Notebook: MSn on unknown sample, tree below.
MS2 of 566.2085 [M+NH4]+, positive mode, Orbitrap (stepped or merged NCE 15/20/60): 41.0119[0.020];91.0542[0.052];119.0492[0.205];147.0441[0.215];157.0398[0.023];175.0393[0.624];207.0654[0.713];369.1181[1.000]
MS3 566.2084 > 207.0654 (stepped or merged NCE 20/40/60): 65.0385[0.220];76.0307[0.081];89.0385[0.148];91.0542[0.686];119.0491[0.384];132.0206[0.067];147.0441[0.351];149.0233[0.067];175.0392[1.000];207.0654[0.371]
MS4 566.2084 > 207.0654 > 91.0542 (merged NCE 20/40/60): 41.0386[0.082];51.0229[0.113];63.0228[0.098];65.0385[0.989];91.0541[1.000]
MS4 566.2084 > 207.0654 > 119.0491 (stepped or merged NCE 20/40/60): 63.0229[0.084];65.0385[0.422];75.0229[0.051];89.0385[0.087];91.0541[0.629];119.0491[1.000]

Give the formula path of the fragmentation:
C23H36NO15+ -(C12H25NO11)-> C11H11O4+ -(C4H4O4)-> C7H7+
C23H36NO15+ -(C12H25NO11)-> C11H11O4+ -(C3H4O3)-> C8H7O+
Formula: C23H32O15
Smiles: COc1cc(C=CC(=O)OC2C(O)C(CO)OC2(CO)OC2OC(CO)C(O)C(O)C2O)cc(OC)c1O
Name: Sibiricose A6
Main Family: Polygalaceae
